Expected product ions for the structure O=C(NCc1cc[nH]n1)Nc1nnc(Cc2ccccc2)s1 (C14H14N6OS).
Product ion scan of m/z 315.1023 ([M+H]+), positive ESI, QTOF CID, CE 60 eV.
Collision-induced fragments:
MZ = 69.009 height = 7; MZ = 81.045 height = 80; MZ = 83.990 height = 6; MZ = 85.970 height = 24; MZ = 91.054 height = 100; MZ = 98.072 height = 3; MZ = 100.981 height = 3; MZ = 114.013 height = 3
MZ = 117.057 height = 2; MZ = 139.992 height = 12; MZ = 218.039 height = 3
